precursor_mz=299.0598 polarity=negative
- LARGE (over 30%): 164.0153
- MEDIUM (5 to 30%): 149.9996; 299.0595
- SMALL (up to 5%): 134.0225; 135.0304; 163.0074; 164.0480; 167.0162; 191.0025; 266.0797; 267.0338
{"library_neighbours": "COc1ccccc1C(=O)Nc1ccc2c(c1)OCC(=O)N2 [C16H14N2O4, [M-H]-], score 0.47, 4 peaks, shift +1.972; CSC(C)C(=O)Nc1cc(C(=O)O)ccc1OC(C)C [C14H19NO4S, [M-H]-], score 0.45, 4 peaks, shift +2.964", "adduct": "[M-H]-", "formula": "C14H12N4O2S", "smiles": "COc1ccc(C(=O)CSc2ncnc3nc[nH]c23)cc1", "instrument": "Orbitrap ID-X", "collision_energy": "NCE 30"}
